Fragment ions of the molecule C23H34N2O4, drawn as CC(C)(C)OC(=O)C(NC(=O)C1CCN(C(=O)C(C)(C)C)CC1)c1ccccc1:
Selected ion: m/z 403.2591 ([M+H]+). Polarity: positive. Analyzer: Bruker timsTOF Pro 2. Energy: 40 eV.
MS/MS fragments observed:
82.0652 [4] (C5H8N+)
84.0806 [10] (C5H10N+)
106.0655 [26] (C7H8N+)
112.0762 [100] (C6H10NO+)
135.0441 [2] (C8H7O2+)
196.1341 [5] (C11H18NO2+)
217.1332 [3] (C13H17N2O+)
263.1399 [10] (C14H19N2O3+)
347.1959 [3] (C19H27N2O4+)
CCS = 200.8
